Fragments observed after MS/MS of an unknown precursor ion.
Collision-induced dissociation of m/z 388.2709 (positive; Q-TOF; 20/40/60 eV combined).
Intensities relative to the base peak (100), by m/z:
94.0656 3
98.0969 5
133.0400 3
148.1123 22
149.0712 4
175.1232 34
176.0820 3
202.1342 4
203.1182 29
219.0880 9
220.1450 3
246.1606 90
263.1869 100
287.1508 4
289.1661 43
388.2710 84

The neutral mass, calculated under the [M+H]+ assumption, is 388.2709 - 1.0073 = 387.2636 Da.
Neutral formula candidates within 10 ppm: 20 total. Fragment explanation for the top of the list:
C21H33N5O2 +0.5 ppm, 100%
C16H34ClN9 +2.7 ppm, 89%
C19H32F3N5 +6.8 ppm, 90%
The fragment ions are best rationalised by C21H33N5O2 (delta +0.5 ppm, RDBE 8).
Interpretation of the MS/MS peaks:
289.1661 C15H21N4O2+, loss of C6H13N
263.1869 C14H23N4O+, loss of C7H11NO
246.1606 C14H20N3O+, loss of C7H14N2O
219.0880 C10H11N4O2+, loss of C11H23N
203.1182 C12H15N2O+, loss of C9H19N3O
175.1232 C11H15N2+, loss of C10H19N3O2
98.0969 C6H12N+, loss of C15H22N4O2
Rough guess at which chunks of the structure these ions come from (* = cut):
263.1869 *NCCNC(=O)c1ccnc(N2CCCC(C)C2)c1
246.1606 *CCNC(=O)c1ccnc(N2CCCC(C)C2)c1
203.1182 *C(=O)c1ccnc(N2CCCC(C)C2)c1
175.1232 *c1ccnc(N2CCCC(C)C2)c1
Assigned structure CC1CCCN(c2cc(C(=O)NCCNC(=O)NC3CCCCC3)ccn2)C1; molecular formula C21H33N5O2.
